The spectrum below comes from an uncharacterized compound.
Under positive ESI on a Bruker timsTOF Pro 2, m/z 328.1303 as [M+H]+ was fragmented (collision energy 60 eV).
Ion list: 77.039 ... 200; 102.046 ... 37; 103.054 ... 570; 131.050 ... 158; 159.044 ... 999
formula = C17H17N3O4
smiles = Cc1nc(C2COCCN2C(=O)c2c(C)oc3ccccc23)no1
